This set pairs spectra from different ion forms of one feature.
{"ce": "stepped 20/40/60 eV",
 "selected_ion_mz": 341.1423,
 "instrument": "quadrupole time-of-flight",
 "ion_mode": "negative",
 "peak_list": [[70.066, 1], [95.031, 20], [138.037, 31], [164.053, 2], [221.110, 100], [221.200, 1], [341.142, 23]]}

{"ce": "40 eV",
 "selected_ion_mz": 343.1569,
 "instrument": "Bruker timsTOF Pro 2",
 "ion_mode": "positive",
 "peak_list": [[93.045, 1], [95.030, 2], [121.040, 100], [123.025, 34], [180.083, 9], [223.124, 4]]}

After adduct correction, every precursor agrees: 342.1496 from 341.1423 as [M-H]-; 342.1496 from 343.1569 as [M+H]+.
Top-ranked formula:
C18H19FN4O2
Write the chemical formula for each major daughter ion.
from the [M+H]+ precursor, 223.124 C12H16FN2O+, 180.083 C10H11FNO+, 123.025 C7H4FO+
Report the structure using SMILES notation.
O=C(Nc1ccncc1)N1CCCN(C(=O)c2ccc(F)cc2)CC1
